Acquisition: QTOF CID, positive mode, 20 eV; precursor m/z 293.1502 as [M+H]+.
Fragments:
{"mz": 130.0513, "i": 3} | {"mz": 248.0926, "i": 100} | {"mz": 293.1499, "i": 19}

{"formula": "C15H20N2O4", "smiles": "CN(C)CCN(CC(=O)O)C(=O)C1Cc2ccccc2O1"}
